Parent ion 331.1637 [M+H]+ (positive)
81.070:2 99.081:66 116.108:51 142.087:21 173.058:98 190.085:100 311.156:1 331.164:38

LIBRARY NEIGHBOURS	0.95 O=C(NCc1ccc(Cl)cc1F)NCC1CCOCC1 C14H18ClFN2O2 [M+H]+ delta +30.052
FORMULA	C16H21F3N2O2
NAME	3-{[2-methyl-4-(trifluoromethyl)phenyl]methyl}-1-[(oxan-4-yl)methyl]urea
SMILES	c1(C)cc(C(F)(F)F)ccc1CNC(=O)NCC1CCOCC1
INSTRUMENT	Bruker timsTOF Pro 2
COLLISION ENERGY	20 eV
CCS	174.6
